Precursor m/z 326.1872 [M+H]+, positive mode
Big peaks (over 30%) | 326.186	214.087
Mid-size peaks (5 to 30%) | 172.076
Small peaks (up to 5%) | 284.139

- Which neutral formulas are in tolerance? C10H25FN7O2P (+2.4 ppm), C19H23N3O2 (+2.8 ppm), C9H24FN9OS (-2.9 ppm), C12H20FN9O (+7.5 ppm), C14H21F2N7 (-8.4 ppm); 27 CHNOPSFCl formulas within 10 ppm
- Elemental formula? C19H23N3O2
- Major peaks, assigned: 214.087 C13H12NO2+, 172.076 C11H10NO+
- Chemical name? N-(2-cyanoethyl)-3-[5-(4-methylphenyl)-1,3-oxazol-2-yl]-N-(propan-2-yl)propanamide
- SMILES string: Cc1ccc(-c2cnc(CCC(=O)N(CCC#N)C(C)C)o2)cc1
- MS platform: Bruker timsTOF Pro 2
- Energy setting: 20 eV
- Collision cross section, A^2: 181.6
